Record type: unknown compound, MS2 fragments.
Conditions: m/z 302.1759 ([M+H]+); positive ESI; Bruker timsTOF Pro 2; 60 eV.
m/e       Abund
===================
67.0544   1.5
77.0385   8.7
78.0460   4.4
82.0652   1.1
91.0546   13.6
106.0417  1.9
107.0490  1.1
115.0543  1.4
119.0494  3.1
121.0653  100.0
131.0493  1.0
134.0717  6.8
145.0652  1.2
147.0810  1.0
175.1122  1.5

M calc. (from [M+H]+): 302.1759 - 1.0073 = 301.1686 Da
Mass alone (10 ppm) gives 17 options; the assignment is C18H23NO3, error +2.8 ppm, RDBE 8.
My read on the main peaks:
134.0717 C9H10O+, loss of C9H14NO2
121.0653 C8H9O+, loss of C10H15NO2
91.0546 C7H7+, loss of C11H17NO3
78.0460 C6H6+, loss of C12H18NO3
77.0385 C6H5+, loss of C12H19NO3; phenyl
Substructure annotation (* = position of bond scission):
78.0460 *c1ccc(*)cc1
77.0385 *c1ccc(*)cc1
So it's COc1ccc(C2(C(=O)N3CCC34COC4)CCCC2)cc1, which fits C18H23NO3.
